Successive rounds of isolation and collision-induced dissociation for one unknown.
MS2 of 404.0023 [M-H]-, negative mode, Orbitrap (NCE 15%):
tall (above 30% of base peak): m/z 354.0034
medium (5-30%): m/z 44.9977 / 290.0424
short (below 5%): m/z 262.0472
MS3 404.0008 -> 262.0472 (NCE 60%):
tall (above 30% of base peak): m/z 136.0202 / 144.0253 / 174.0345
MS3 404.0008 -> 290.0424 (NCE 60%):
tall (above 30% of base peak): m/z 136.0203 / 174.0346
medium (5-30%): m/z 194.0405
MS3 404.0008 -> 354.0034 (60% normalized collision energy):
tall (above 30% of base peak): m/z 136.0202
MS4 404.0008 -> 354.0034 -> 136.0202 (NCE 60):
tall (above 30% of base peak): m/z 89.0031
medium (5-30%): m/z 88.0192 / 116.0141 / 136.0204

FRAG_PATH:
C16H7F5NO4S- -(C2F2O3S)-> C14H7F3NO-
C16H7F5NO4S- -(CF2O2S)-> C15H7F3NO2-
C16H7F5NO4S- -(H2O3)-> C16H5F5NOS- -(C9H2F4S)-> C7H3FNO-
{"formula": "C16H8F5NO4S", "class": "Organooxygen compounds / Ethers", "smiles": "N#Cc1cc(F)cc(Oc2ccc3c(c2C(F)F)C(O)C(F)(F)S3(=O)=O)c1", "name": "HIF-2alpha-IN-1"}
